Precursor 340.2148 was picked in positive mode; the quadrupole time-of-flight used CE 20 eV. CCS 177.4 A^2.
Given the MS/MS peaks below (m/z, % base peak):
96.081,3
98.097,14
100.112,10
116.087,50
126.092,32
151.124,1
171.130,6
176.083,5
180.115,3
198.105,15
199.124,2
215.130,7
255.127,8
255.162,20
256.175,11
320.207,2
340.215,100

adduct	[M+H]+
formula	C16H26FN5O2
smiles	CCN(CC(=O)NCC1CC(F)CN1Cc1noc(C)n1)C1CC1
